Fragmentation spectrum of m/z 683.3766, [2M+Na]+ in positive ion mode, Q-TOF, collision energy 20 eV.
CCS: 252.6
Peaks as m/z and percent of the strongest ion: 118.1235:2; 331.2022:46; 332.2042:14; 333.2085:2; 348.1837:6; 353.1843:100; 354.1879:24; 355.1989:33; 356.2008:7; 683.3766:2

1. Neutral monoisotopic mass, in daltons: 330.1943
2. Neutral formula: C19H26N2O3
3. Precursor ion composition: C38H52N4NaO6+
4. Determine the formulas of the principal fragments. 353.1843 C19H26N2NaO3+
5. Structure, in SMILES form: COc1ccc2cc(CNC(=O)N(CC(C)O)C(C)C)ccc2c1
